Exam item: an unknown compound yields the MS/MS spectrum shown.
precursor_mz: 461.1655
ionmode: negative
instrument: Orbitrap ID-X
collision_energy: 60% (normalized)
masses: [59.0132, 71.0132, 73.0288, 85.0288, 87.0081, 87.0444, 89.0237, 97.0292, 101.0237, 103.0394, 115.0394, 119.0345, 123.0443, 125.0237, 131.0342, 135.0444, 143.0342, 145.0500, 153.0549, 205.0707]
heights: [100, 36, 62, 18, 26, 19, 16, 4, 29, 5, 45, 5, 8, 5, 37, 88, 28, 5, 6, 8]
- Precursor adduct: [M-H]-
- exact_mass_neutral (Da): 462.1737
- Ion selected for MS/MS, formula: C20H29O12-
- Fragment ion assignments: 135.0444 C8H7O2-, 131.0342 C5H7O4-, 115.0394 C5H7O3-, 73.0288 C3H5O2-, 59.0132 C2H3O2-
- What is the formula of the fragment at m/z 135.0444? C8H7O2-
- Do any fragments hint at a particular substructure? 59.0132 = acetate or sugar cross-ring ion
- Which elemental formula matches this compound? C20H30O12
- Anyone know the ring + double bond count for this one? 6
- Which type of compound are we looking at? Organic oxygen compounds / Organooxygen compounds
- Pathway/superclass/class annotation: Shikimates and Phenylpropanoids / Phenylethanoids (C6-C2) / Phenylethanoids
- What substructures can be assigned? phenol; alcohol; glycoside; benzene ring
- Inferred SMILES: CC1OC(OCC2OC(OCCc3ccc(O)c(O)c3)C(O)C(O)C2O)C(O)C(O)C1O
- Name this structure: Forsythoside E
